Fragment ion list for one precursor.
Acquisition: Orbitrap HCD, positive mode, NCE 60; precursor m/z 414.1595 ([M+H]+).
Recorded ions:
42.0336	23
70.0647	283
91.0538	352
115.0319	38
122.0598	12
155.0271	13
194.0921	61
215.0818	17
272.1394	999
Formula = C20H23N5O3S
Smiles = Cc1csc(NC(=O)CN2CCC3(CC2)NC(=O)N(Cc2ccccc2)C3=O)n1
